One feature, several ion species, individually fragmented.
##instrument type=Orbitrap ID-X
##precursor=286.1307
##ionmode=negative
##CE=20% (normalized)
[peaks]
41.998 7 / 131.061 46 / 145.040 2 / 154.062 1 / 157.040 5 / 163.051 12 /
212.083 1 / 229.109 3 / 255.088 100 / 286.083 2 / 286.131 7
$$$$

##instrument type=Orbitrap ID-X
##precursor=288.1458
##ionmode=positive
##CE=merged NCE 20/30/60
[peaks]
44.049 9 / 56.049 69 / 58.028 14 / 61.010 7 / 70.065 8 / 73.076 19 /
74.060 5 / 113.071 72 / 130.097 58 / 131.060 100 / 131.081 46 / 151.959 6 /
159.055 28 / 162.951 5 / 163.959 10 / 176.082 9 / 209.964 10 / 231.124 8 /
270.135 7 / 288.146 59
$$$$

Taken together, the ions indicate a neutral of 287.1380 from 286.1307 as [M-H]-, 287.1385 from 288.1458 as [M+H]+.
formula	C14H17N5O2
fragments	from the [M-H]- precursor, 255.088 C13H11N4O2-; 229.109 C12H13N4O-; 157.040 C9H5N2O-; 131.061 C8H7N2-; 41.998 CNO-
smiles	CNC(=O)NC1CN(C(=O)Cc2ccc3cn[nH]c3c2)C1
